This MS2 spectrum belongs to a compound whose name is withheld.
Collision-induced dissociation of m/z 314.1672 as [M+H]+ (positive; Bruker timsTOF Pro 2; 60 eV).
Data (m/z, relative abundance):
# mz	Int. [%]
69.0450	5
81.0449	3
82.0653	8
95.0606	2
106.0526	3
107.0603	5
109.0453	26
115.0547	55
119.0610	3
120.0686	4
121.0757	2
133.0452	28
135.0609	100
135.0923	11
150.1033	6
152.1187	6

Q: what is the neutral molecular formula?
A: C18H20FN3O
Q: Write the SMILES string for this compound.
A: C1(c2ncc[nH]2)CCN(C(=O)C2CCc3cc(F)ccc32)CC1
